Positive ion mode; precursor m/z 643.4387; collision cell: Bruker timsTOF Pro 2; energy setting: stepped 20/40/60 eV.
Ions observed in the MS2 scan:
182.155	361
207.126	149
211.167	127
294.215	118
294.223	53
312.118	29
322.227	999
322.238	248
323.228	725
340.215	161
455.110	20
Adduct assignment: [2M+H]+. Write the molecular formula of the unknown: C16H27N5O2. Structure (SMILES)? CC1CN(C(=O)C(C)(C)C)CC(C)N1C(=O)Cc1cnnn1C.
